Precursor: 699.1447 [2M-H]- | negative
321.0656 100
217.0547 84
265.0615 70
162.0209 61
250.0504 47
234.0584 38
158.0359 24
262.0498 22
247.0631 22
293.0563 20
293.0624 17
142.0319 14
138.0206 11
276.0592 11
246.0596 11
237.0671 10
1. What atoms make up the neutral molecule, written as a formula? C16H10N6O4
2. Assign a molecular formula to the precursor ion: C32H19N12O8-
3. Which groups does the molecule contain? amide, nitro, benzene ring, furan
4. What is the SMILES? O=[N+]([O-])c1ccc2oc(C(=O)Nc3cccc(-c4nnn[nH]4)c3)cc2c1
5. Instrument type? Bruker timsTOF Pro 2
6. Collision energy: 60 eV
7. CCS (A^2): 265.9
